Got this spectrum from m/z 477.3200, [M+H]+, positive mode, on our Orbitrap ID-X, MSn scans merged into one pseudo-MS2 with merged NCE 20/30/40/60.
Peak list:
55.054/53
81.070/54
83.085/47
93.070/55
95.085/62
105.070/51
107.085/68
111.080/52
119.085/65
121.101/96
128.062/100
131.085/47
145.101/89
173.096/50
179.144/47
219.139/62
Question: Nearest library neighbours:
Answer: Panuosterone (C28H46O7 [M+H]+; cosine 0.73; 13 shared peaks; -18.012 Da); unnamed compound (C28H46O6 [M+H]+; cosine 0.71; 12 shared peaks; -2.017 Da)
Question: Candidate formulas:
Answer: C28H44O6 (-2.2 ppm), C26H44ClF3N2 (-3.8 ppm), C19H38F2N10O2 (-4.2 ppm); 32 CHNOPSFCl formulas within 5 ppm
Question: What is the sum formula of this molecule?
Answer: C28H44O6
Question: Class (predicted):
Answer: Bile acids, alcohols and derivatives
Question: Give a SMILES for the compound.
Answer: C=C(CC(O)C(C)(O)C1CCC2(O)C3=CC(=O)C4CC(O)C(O)CC4(C)C3CCC12C)C(C)C
Question: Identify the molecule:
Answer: Ergosta-7,24(28)-dien-6-one, 2,3,14,20,22-pentahydroxy-, (2beta,3beta,5beta,22R)-
